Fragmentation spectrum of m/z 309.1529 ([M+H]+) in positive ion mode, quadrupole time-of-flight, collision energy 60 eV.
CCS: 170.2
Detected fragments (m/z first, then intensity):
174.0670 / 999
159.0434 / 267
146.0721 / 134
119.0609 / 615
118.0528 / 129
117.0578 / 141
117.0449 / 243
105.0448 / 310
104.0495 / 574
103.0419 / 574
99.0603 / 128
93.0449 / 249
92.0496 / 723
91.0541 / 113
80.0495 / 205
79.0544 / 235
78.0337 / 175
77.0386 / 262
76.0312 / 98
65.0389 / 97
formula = C15H18F2N4O
smiles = Cn1ncc(C(=O)NC2CCC(F)(F)CC2)c1-n1cccc1
